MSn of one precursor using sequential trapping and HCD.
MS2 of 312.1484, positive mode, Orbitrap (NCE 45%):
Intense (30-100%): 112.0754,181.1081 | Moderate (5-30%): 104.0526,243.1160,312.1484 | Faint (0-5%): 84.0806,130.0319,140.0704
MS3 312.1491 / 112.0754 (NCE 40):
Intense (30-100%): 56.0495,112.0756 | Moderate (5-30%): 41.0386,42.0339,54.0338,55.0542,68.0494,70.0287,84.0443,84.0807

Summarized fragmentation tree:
C13H22N5O2S+, minus C7H12N4OS gives C6H10NO+
Adduct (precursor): [M+H]+
Elemental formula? C13H21N5O2S
Proposed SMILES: O=C(C1CN(CCn2nccn2)CCO1)N1CCSCC1
